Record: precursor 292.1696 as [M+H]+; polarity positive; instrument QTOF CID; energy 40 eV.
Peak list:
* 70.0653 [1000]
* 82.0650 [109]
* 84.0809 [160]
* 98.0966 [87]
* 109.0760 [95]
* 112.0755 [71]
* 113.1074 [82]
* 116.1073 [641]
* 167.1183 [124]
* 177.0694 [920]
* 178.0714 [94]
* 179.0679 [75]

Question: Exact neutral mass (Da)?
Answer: 291.1617
Question: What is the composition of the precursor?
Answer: C12H26N3O3S+
Question: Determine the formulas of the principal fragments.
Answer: 177.0694 C6H13N2O2S+, 116.1073 C6H14NO+, 70.0653 C4H8N+
Question: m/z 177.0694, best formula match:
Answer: C6H13N2O2S+
Question: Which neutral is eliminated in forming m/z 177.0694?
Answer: C6H13NO
Question: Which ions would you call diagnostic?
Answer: 70.0653 = pyrrolinium (proline/pyrrolidine immonium)
Question: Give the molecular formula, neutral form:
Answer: C12H25N3O3S
Question: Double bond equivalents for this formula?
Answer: 2
Question: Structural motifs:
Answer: secondary amine, sulfonamide, morpholine, pyrrolidine
Question: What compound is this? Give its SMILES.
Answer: CNCC1CCCN1S(=O)(=O)N1CC(C)OCC1C
